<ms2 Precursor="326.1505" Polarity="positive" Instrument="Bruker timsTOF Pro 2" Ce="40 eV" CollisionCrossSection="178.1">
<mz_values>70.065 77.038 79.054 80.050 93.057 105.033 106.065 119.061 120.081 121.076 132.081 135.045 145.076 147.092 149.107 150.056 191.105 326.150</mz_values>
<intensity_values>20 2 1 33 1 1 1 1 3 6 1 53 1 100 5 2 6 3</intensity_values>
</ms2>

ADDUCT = [M+H]+
FRAGMENTS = 147.092 C9H11N2+, 135.045 C8H7O2+, 121.076 C7H9N2+, 80.050 C5H6N+, 70.065 C4H8N+
DIAGNOSTIC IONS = 135.045 = methylenedioxybenzyl or methoxybenzoyl; 70.065 = pyrrolinium (proline/pyrrolidine immonium)
FORMULA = C18H19N3O3
SMILES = O=C(NCc1ccc2c(c1)OCO2)N1CCCC1c1ccncc1
